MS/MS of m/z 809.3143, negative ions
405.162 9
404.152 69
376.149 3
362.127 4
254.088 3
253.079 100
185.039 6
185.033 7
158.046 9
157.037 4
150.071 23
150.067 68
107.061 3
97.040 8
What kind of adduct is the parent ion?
[2M-H]-
Formula:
C22H20FN5O2
Top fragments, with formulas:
150.067 C7H8N3O-, 107.061 C6H7N2-
Translate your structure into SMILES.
O=C(CCCCc1c[nH]nn1)Nc1ccc(Oc2ccc(F)cc2)c2ccncc12
Record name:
N-[5-(4-fluorophenoxy)isoquinolin-8-yl]-5-(1H-1,2,3-triazol-4-yl)pentanamide
MS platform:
Bruker timsTOF Pro 2
Collision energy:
60 eV
CCS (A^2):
276.8
